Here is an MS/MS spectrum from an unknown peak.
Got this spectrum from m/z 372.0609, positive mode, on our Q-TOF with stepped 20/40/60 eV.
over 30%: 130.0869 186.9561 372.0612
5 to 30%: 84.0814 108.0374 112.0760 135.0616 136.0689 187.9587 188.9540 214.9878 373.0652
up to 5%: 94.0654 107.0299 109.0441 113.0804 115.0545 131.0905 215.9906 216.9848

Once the [M+H]+ adduct is accounted for, M = 372.0609 - 1.0073 = 371.0536 Da.
Elemental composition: C16H19BrFNO3, +1.1 ppm, RDBE 7.
MS2 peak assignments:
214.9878 C9H9BrF+, loss of C7H11NO3
186.9561 C7H5BrF+, loss of C9H15NO3
135.0616 C9H8F+, loss of C7H12BrNO3
130.0869 C6H12NO2+, loss of C10H8BrFO
112.0760 C6H10NO+, loss of C10H10BrFO2
Confirmed: CC(Cc1ccc(F)c(Br)c1)C(=O)N1CCC(C(=O)O)CC1 (C16H19BrFNO3).
